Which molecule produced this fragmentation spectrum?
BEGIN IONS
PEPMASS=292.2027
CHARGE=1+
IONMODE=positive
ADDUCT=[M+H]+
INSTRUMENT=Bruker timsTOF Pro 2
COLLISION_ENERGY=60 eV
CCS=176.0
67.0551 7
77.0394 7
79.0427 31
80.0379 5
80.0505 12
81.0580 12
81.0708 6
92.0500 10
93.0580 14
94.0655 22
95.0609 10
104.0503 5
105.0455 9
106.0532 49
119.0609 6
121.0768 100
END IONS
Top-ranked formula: C16H25N3O2
Name: 4-(dimethylamino)-N-[(1-hydroxycycloheptyl)methyl]pyridine-2-carboxamide
Give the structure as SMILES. c1cc(N(C)C)cc(C(=O)NCC2(O)CCCCCC2)n1
